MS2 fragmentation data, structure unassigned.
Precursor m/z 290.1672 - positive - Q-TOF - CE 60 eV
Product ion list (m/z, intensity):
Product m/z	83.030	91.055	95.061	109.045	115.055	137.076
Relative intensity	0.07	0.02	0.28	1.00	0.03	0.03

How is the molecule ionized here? [M+H]+
What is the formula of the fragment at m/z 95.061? C5H7N2+
Which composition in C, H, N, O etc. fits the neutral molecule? C16H20FN3O
Deduced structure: n1ccn(C)c1CN(C)C(=O)C(C)(C)c1ccccc1F
